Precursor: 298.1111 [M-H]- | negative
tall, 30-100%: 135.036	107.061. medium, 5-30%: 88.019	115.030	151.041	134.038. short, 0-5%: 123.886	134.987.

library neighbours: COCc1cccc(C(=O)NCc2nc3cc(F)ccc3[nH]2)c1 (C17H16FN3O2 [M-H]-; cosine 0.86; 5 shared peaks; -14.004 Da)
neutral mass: 299.1182
formula: C15H14FN5O
smiles: N#Cc1cc(F)ccc1N1CCC(c2cc(O)nc(N)n2)C1
name: 2-[3-(2-amino-6-hydroxypyrimidin-4-yl)pyrrolidin-1-yl]-5-fluorobenzonitrile
instrument: Bruker timsTOF Pro 2
collision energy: 60 eV
ccs: 185.7
